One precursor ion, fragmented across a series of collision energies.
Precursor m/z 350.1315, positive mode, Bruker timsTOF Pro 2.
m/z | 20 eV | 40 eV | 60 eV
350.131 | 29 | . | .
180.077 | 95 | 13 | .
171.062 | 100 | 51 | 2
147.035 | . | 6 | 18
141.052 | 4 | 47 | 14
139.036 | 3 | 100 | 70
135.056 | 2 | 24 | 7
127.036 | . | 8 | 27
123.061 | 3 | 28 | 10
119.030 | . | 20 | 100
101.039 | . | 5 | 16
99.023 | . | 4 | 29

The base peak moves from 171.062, C9H9F2O+, at the lowest energy to 119.030, C8H4F+, at the highest.
- How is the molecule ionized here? [M+H]+
- Major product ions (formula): 180.077 C8H10N3O2+, 171.062 C9H9F2O+, 141.052 C8H7F2+, 139.036 C8H5F2+, 127.036 C7H5F2+, 123.061 C8H8F+, 119.030 C8H4F+
- From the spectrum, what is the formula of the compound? C17H17F2N3O3
- 2D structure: C1CC1c1nc(C(=O)NC(COC)c2ccc(F)c(F)c2)cc(=O)[nH]1
- Identity: 2-cyclopropyl-N-[1-(3,4-difluorophenyl)-2-methoxyethyl]-6-oxo-1,6-dihydropyrimidine-4-carboxamide
